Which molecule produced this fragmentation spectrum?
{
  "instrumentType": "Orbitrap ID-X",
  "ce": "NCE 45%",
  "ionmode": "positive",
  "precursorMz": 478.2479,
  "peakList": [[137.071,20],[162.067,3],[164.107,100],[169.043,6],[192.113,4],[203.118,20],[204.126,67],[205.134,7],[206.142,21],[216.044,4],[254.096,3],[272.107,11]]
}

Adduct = [M+H]+
Formula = C23H35N5O4S
Smiles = CCCCNC(=O)c1cn(CCC)nc1S(=O)(=O)N1CCN(c2ccccc2OCC)CC1
Name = N-butyl-3-{[4-(2-ethoxyphenyl)piperazin-1-yl]sulfonyl}-1-propyl-1H-pyrazole-4-carboxamide
